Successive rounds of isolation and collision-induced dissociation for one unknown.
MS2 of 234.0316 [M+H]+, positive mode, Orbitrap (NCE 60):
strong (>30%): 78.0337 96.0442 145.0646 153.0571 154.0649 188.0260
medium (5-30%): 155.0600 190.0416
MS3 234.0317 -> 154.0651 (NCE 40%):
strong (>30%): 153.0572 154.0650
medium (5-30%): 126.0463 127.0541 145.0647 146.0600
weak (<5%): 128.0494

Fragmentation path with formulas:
C12H9ClNO2+ -(CHClO2)-> C11H8N+
FORMULA: C12H8ClNO2
SMILES: O=C(O)c1cc(-c2ccccn2)ccc1Cl
